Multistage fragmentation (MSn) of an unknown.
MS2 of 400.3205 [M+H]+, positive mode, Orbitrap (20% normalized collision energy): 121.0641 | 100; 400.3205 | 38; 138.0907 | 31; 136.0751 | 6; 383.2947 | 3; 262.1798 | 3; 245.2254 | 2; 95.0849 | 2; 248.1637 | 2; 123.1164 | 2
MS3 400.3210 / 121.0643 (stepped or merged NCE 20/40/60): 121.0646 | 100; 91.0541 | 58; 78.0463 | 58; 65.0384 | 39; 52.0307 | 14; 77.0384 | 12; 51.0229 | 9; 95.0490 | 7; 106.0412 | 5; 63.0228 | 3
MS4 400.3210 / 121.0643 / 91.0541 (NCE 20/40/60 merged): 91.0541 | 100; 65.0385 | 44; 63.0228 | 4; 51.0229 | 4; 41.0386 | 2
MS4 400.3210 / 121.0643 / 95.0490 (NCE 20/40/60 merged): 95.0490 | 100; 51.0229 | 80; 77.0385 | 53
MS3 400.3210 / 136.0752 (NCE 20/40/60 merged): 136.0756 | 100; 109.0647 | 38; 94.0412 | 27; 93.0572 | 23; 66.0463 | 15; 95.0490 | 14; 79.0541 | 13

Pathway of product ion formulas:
C26H42NO2+, minus C18H33NO gives C8H9O+, minus CH2O gives C7H7+
C26H42NO2+, minus C18H33NO gives C8H9O+, minus C2H2 gives C6H7O+
C26H42NO2+, minus C18H32O gives C8H10NO+
Formula: C26H41NO2
NPClassifier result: Fatty acids > Fatty amides > N-acyl amines
Candidate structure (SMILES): C(=CCCCCC)CC=CCCCCCCCC(=O)NCc1cccc(OC)c1
Name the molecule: (9Z,12Z)-N-(3-Methoxybenzyl)Octadeca-9,12-Dienamide
Has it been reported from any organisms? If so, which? Lepidium meyenii
